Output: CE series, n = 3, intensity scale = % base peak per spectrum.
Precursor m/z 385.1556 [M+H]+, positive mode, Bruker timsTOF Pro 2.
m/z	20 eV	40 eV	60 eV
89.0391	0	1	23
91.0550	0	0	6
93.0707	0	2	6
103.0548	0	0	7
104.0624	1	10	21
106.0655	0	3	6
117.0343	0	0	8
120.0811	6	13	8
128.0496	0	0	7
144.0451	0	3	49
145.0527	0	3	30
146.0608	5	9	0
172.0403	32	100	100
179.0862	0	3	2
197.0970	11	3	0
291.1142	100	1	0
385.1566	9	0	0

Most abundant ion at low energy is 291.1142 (C18H15N2O2+); at high energy it is 172.0403 (C10H6NO2+).
FRAGMENTS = 291.1142 C18H15N2O2+, 197.0970 C14H13O+, 172.0403 C10H6NO2+, 145.0527 C9H7NO+, 144.0451 C9H6NO+, 120.0811 C8H10N+, 104.0624 C8H8+, 89.0391 C7H5+
FORMULA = C24H20N2O3
SMILES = O=C(NCc1ccc(COc2ccccc2)cc1)c1c[nH]c(=O)c2ccccc12
NAME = 1-oxo-N-{[4-(phenoxymethyl)phenyl]methyl}-1,2-dihydroisoquinoline-4-carboxamide
